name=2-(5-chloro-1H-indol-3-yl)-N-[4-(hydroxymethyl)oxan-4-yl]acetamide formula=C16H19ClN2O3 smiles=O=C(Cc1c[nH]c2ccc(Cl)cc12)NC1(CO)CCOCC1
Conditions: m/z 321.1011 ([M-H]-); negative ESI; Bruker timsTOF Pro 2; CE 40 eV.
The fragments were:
128.0507; 8 "C9H6N-"
162.0116; 33 "C9H5ClN-"
164.0274; 100 "C9H7ClN-"
190.0061; 3 "C10H5ClNO-"
207.0321; 6 "C10H8ClN2O-"
319.0836; 2
321.1021; 33 "C16H18ClN2O3-"
